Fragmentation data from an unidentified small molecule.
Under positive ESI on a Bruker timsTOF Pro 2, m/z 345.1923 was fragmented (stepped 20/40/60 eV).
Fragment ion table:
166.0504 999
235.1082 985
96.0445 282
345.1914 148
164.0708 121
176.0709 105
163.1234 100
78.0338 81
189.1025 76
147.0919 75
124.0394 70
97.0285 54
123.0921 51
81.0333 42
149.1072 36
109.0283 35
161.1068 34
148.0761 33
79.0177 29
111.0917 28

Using [M+H]+, the arithmetic 345.1923 - 1.0073 gives 344.1850 Da for M.
Against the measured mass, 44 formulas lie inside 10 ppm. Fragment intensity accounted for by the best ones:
C18H24N4O3 +0.5 ppm, 100%
C13H25ClN8O +3.0 ppm, 98%
C12H25N8O2P +3.5 ppm, 100%
Result: C18H24N4O3 (+0.5 ppm, RDBE 9). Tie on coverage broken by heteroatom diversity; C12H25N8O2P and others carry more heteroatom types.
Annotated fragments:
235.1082 C12H15N2O3+, loss of C6H10N2
176.0709 C10H10NO2+, loss of C8H15N3O
166.0504 C8H8NO3+, loss of C10H17N3
164.0708 C9H10NO2+, loss of C9H15N3O
96.0445 C5H6NO+, loss of C13H19N3O2
Fragment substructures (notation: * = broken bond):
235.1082 *C1CCCN1C(=O)c1ccc(CNC(C)=O)o1
176.0709 *Cc1ccc(C(=O)N2CCCC2*)o1
166.0504 *C(=O)c1ccc(CNC(C)=O)o1
164.0708 *c1ccc(C(=O)N2CCCC2*)o1
Spectrum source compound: CC(=O)NCc1ccc(C(=O)N2CCCC2c2c(C)nn(C)c2C)o1, C18H24N4O3.
